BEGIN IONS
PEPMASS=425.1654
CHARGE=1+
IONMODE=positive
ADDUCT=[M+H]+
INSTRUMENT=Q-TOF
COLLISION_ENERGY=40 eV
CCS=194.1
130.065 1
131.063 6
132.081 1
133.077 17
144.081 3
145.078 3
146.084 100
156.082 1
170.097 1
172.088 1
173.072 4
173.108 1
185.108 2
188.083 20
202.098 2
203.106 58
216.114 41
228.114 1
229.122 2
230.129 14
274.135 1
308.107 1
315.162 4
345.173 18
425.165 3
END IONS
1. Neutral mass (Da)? 424.1569
2. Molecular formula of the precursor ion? C22H25N4O3S+
3. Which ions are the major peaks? 216.114 C12H14N3O+, 188.083 C10H10N3O+, 146.084 C9H10N2+
4. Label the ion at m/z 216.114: C12H14N3O+
5. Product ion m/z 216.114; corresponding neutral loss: C10H11NO2S
6. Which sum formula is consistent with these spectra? C22H24N4O3S
7. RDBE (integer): 13
8. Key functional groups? amide, benzene ring, indole, imidazole
9. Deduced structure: CS(=O)(=O)Cc1nc2ccccc2n1CC(=O)NCCCn1ccc2ccccc21
